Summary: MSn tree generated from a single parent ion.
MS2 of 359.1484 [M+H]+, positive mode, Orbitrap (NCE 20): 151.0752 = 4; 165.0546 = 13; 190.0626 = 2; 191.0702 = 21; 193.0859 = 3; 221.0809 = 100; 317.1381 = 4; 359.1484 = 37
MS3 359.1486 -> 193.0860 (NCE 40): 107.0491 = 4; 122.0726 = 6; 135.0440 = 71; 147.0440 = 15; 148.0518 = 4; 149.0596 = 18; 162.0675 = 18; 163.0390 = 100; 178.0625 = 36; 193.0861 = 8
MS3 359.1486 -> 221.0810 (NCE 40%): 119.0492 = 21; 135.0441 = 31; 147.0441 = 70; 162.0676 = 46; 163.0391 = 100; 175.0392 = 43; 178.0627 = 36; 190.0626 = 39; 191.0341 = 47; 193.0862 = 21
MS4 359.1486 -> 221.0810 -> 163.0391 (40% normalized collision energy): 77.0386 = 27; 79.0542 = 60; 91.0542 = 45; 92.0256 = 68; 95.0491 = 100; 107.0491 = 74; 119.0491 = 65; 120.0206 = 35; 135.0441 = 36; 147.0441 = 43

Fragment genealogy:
C20H23O6+ -(C9H10O3)-> C11H13O3+
C20H23O6+ -(C8H10O2)-> C12H13O4+ -(C3H6O)-> C9H7O3+
What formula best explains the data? C20H22O6. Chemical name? MD2-IN-1. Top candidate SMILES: c1cc(OC)c(OC)cc1C(=O)C=Cc1cc(OC)c(OC)c(OC)c1.
